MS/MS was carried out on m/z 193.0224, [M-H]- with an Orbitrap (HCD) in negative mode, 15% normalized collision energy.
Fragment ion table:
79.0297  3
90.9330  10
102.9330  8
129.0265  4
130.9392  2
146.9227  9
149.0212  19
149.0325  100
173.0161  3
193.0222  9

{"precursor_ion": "C6H4F3N2O2-", "fragments": "149.0325 C5H4F3N2-, 129.0265 C5H3F2N2-", "neutral_losses": "CO2 (carbon dioxide) to 149.0325", "formula": "C6H5F3N2O2", "groups": "carboxylic acid; pyrazole; trifluoromethyl", "smiles": "Cn1ncc(C(=O)O)c1C(F)(F)F"}
